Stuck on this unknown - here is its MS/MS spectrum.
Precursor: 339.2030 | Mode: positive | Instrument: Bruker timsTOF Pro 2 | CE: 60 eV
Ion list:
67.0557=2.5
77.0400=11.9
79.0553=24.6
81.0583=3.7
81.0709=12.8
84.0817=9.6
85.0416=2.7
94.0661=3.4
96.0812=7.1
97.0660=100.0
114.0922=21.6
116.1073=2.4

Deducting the [M+H]+ adduct from the precursor gives 339.2030 - 1.0073 = 338.1957 Da.
Taking C16H26N4O4 from the 28 candidates at 10 ppm (+0.9 ppm error, RDBE 6).
Formulas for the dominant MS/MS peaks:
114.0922 C6H12NO+, loss of C10H15N3O3
97.0660 C6H9O+, loss of C10H18N4O3
96.0812 C6H10N+, loss of C10H17N3O4
84.0817 C5H10N+, loss of C11H17N3O4
81.0709 C6H9+, loss of C10H18N4O4
79.0553 C6H7+, loss of C10H20N4O4
77.0400 C6H5+, loss of C10H22N4O4
Fragments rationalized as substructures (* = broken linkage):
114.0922 *NCC1CCCCO1
97.0660 *CC1CCCCO1
Final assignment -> 1-[(3-methyl-1,2,4-oxadiazol-5-yl)(oxan-4-yl)methyl]-3-[(oxan-2-yl)methyl]urea, C16H26N4O4, C1COCCC1C(NC(=O)NCC1CCCCO1)c1nc(C)no1
Heads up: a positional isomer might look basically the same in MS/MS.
